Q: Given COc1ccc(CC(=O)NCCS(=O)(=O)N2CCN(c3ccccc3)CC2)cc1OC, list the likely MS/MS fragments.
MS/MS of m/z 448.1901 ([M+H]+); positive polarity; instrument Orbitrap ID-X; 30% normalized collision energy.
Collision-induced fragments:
m/z	rel. int.	Ion
135.0442	2	C8H7O2+
151.0753	90	C9H11O2+
162.1152	4	C10H14N2+
163.1230	100	C10H15N2+
189.1388	3
222.1128	23	C12H16NO3+
270.1276	8
286.0748	42	C12H16NO5S+
